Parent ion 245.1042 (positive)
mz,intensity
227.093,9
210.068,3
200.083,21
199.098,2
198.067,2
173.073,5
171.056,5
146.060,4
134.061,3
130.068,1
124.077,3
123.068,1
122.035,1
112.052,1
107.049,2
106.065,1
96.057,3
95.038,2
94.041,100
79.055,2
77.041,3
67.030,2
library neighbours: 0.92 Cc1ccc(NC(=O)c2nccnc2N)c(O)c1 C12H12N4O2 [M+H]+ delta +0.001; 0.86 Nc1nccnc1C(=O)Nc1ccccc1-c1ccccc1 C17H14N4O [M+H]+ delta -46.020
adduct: [M+H]+
candidate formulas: C12H12N4O2 (+3.7 ppm), C8H18ClFN2O3 (-8.5 ppm), C7H12F4N4O (+9.0 ppm); 15 CHNOPSFCl formulas within 10 ppm
formula: C12H12N4O2
fragments: 227.093 C12H11N4O+; 200.083 C11H10N3O+; 94.041 C4H4N3+
diagnostic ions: 77.041 = phenyl
smiles: Cc1cccc(NC(=O)c2nccnc2N)c1O
instrument: Bruker timsTOF Pro 2
collision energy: 40 eV
ccs: 159.0
